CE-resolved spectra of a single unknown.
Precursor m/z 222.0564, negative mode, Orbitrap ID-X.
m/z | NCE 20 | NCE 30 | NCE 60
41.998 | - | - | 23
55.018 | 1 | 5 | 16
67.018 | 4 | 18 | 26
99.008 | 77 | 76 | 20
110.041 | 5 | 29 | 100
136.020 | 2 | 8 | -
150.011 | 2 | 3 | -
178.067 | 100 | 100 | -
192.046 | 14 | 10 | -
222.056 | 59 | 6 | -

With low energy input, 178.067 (C10H9FNO-) is the prominent product ion; with high energy input, 110.041 (C6H5FN-) is.
Adduct	[M-H]-
Fragments	192.046 C10H7FNO2-; 178.067 C10H9FNO-; 110.041 C6H5FN-; 99.008 C4H3O3-; 67.018 C4H3O-; 55.018 C3H3O-; 41.998 CNO-
Formula	C11H10FNO3
Smiles	O=C(O)C1CC(=O)N(c2ccc(F)cc2)C1
